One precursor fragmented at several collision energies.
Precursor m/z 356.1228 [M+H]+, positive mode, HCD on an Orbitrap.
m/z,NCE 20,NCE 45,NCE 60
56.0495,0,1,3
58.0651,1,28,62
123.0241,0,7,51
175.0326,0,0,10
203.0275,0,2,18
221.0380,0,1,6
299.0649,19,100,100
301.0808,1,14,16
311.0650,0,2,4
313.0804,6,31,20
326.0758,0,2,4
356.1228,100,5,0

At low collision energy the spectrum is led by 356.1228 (C19H19FN3OS+); at high energy, 299.0649 (C16H12FN2OS+) takes over.
1. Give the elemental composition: C19H18FN3OS
2. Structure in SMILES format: CCN1CCc2nc3sc(C(=O)c4ccc(F)cc4)c(N)c3cc2C1
